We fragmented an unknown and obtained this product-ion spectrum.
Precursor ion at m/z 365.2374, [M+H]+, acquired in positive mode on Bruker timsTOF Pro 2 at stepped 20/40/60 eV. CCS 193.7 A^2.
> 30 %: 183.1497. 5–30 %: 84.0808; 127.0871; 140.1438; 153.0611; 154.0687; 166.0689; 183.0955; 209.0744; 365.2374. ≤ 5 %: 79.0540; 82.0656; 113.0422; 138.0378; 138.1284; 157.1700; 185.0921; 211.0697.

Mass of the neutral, [M+H]+ basis: 365.2374 - 1.0073 = 364.2301 Da
formula_candidates=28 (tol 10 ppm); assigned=C19H32N4OS; error=+1.2 ppm; rdbe=6
Taking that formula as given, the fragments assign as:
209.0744 C10H13N2OS+, loss of C9H20N2
183.1497 C10H19N2O+, loss of C9H14N2S
183.0955 C9H15N2S+, loss of C10H18N2O
166.0689 C9H12NS+, loss of C10H21N3O
140.1438 C9H18N+, loss of C10H15N3OS
For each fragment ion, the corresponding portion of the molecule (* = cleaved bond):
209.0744 *C(=O)NCCc1nc2c(s1)CCCC2
183.1497 *C(=O)NC1CCN(CC(C)C)CC1
183.0955 *NCCc1nc2c(s1)CCCC2
166.0689 *CCc1nc2c(s1)CCCC2
Structure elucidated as CC(C)CN1CCC(NC(=O)NCCc2nc3c(s2)CCCC3)CC1; its formula is C19H32N4OS.
